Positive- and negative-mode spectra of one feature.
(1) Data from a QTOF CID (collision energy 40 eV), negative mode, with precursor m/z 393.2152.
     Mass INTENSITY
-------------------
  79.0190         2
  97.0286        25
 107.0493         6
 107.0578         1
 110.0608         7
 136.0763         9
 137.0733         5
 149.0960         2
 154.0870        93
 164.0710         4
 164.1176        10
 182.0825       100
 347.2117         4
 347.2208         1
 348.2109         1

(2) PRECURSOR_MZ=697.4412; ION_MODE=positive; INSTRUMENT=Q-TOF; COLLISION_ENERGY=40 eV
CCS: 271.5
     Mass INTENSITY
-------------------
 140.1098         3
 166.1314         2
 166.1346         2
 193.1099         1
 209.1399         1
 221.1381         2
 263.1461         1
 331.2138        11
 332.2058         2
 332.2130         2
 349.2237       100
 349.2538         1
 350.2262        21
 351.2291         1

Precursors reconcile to 348.2170 from 393.2152 as [M+HCOO]-, 348.2170 from 697.4412 as [2M+H]+.
formula	C18H28N4O3
fragments	from the [2M+H]+ precursor, 349.2237 C18H29N4O3+, 331.2138 C18H27N4O2+
smiles	Cn1cc(NC(=O)NCC2CC3CC2C(O)C3O)c(C2CCCC2)n1
